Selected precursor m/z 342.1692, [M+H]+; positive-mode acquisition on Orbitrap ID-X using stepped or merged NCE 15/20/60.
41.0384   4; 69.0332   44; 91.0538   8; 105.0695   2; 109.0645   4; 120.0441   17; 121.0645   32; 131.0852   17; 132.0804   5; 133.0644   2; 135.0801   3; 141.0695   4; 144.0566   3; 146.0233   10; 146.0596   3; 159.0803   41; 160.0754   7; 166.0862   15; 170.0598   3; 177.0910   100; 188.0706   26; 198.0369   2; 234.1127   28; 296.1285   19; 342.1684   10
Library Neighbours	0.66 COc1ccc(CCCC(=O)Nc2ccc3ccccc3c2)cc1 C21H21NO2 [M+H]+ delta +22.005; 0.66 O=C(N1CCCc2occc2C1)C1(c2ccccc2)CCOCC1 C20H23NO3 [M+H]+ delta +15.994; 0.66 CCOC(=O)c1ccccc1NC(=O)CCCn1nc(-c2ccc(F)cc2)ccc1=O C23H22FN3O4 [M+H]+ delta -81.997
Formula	C20H23NO4
Fragments	177.0910 C11H13O2+; 159.0803 C11H11O+; 69.0332 C4H5O+
Smiles	CCOC(=O)c1ccccc1NC(=O)CCCOc1ccccc1C
